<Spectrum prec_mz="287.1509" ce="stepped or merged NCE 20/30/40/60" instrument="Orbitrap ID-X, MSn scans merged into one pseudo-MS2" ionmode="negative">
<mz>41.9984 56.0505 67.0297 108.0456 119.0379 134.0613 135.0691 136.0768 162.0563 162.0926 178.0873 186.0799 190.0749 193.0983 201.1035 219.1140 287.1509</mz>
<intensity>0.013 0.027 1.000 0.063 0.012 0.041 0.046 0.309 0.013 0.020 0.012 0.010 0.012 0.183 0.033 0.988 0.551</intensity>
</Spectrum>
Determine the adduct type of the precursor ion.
[M-H]-
Formula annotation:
C15H20N4O2
Assign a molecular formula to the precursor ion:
C15H19N4O2-
Structure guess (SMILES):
CCc1[nH]c(=O)c(C(=O)N(C)CCn2cccn2)cc1C
